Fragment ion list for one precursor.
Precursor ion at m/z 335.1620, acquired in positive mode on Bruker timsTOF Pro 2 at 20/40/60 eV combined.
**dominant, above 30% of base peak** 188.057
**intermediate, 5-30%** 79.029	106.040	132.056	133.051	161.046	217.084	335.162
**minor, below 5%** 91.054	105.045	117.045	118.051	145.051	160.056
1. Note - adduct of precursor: [M+H]+
2. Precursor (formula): C18H19N6O+
3. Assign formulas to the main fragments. 217.084 C9H9N6O+; 188.057 C8H6N5O+; 79.029 C4H3N2+
4. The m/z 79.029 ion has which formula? C4H3N2+
5. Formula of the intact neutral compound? C18H18N6O
6. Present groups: urea; benzene ring; pyrazole; pyrimidine
7. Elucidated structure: CC1CN(C(=O)Nc2cnn(-c3ncccn3)c2)C1c1ccccc1
